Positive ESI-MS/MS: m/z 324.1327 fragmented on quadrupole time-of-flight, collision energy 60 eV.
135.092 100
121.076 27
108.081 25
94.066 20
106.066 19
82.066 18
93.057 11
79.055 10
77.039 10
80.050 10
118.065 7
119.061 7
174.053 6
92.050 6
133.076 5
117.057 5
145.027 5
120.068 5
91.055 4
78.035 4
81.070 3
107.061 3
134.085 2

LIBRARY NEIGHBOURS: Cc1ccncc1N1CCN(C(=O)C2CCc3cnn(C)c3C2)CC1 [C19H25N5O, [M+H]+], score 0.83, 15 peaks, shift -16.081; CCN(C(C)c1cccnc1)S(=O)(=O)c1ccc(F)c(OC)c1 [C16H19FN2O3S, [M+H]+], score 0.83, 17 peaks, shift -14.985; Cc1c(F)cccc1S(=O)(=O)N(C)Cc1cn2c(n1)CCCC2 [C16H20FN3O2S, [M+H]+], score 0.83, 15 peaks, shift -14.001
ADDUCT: [M+H]+
FORMULA: C16H16F3N3O
FRAGMENTS: 135.092 C8H11N2+; 121.076 C7H9N2+; 108.081 C7H10N+; 106.066 C7H8N+; 94.066 C6H8N+; 93.057 C6H7N+; 82.066 C5H8N+; 79.055 C6H7+
DIAGNOSTIC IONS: 77.039 = phenyl
SMILES: FC(F)(F)c1ccc(NC(=O)CN2CCn3cccc3C2)cc1
